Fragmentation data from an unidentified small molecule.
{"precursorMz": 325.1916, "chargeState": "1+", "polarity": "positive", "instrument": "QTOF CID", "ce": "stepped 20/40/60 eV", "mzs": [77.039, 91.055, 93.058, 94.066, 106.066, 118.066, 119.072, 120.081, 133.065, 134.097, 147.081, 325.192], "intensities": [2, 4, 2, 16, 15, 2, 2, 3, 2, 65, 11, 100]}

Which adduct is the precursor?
[M+H]+
From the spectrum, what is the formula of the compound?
C20H24N2O2
What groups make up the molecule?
amide, methoxy, benzene ring, pyridine
Structural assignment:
COc1ccc2c(c1)C(C(=O)NC(C)(C)c1ccc(C)nc1)CC2
